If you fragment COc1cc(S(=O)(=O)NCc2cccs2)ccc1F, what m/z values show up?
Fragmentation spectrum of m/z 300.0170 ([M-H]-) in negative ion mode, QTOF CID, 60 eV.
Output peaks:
mzs: [63.9627, 64.9711, 75.0245, 76.0200, 82.9966, 89.0037, 90.0102, 90.0121, 105.0355, 110.0181, 125.0278, 125.0414, 126.0130, 136.0209, 138.0374, 220.0240]
intensities: [5, 14, 6, 3, 92, 3, 3, 7, 6, 100, 13, 14, 17, 13, 3, 12]
ann: ["O2S-", "HO2S-", "C6H3-", null, "C4H3S-", "C6HO-", "C6H2O-", null, null, "C6H3FO-", null, "C7H6FO-", null, null, null, null]
